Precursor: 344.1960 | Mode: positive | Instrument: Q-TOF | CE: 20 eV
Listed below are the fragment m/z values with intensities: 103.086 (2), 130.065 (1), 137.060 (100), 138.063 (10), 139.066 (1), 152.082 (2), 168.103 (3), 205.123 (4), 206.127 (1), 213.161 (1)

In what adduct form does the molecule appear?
[M+H]+
Theoretical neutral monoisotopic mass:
343.1896
Determine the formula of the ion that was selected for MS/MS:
C19H26N3O3+
Formula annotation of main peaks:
205.123 C13H17O2+; 168.103 C9H14NO2+; 137.060 C8H9O2+
Write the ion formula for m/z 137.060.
C8H9O2+
Precursor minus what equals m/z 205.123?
C6H9N3O
Which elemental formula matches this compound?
C19H25N3O3
RDB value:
9
Groups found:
amide, methoxy, benzene ring, pyrazole
Structure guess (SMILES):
COc1cc(CNC(=O)Cn2cc(C)cn2)ccc1OC1CCCC1
